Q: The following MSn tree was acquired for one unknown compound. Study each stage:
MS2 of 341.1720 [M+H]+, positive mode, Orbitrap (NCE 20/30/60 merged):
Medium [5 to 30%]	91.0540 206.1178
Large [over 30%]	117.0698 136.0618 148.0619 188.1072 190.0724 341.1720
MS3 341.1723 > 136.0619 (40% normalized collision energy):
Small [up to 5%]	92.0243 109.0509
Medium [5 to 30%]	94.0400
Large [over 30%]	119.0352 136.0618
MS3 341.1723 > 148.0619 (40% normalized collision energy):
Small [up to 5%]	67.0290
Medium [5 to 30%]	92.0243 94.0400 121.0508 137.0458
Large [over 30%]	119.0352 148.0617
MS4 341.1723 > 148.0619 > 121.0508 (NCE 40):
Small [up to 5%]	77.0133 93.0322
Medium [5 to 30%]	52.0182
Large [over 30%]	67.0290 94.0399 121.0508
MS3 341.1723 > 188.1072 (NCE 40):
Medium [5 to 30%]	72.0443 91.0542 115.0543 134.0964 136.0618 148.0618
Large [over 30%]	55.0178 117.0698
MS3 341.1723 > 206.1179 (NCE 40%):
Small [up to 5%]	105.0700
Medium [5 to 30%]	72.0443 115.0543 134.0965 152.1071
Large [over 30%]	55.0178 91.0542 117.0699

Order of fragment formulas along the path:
C17H21N6O2+ -(C12H15NO2)-> C5H6N5+
C17H21N6O2+ -(C11H15NO2)-> C6H6N5+ -(CHN)-> C5H5N4+
C17H21N6O2+ -(C5H7N5O)-> C12H14NO+
C17H21N6O2+ -(C5H5N5)-> C12H16NO2+
{"formula": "C17H20N6O2", "smiles": "O=C(CCNc1ncnc2nc[nH]c12)NC(CO)Cc1ccccc1"}
